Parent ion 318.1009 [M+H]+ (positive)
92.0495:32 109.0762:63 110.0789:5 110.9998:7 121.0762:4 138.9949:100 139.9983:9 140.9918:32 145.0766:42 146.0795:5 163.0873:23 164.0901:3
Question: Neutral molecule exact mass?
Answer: 317.0931
Question: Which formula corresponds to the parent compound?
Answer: C16H16ClN3O2
Question: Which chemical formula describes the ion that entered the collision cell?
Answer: C16H17ClN3O2+
Question: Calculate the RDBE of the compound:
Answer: 10
Question: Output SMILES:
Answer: Cc1ccc(NC(=O)CCNC(=O)c2ccc(Cl)cc2)nc1
Question: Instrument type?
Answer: Bruker timsTOF Pro 2
Question: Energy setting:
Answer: 40 eV
Question: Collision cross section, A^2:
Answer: 176.4
